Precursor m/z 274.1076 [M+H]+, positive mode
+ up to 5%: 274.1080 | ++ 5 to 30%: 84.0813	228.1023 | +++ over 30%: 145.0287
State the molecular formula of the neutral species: C15H15NO4. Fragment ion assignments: 228.1023 C14H14NO2+, 145.0287 C9H5O2+, 84.0813 C5H10N+. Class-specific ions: 84.0813 = tetrahydropyridinium (piperidine type). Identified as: (2R)-1-(1-benzofuran-3-carbonyl)piperidine-2-carboxylic acid. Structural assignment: c1cccc2c(C(=O)N3CCCCC3C(=O)O)coc12. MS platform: Bruker timsTOF Pro 2. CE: 20 eV. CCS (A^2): 158.2.
